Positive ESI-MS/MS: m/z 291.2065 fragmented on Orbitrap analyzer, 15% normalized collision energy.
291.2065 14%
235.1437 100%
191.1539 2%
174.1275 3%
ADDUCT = [M+H]+
CANDIDATE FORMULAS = C17H26N2O2 (-0.7 ppm), C12H27ClN6 (+2.2 ppm), C10H26N8S (-3.1 ppm), C10H23FN8O (+4.6 ppm); 5 CHNOPSFCl formulas within 5 ppm
FORMULA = C17H26N2O2
GROUPS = tertiary amine, carbamate, benzene ring, piperidine
SMILES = CN1CC(NC(=O)OC(C)(C)C)CC(c2ccccc2)C1
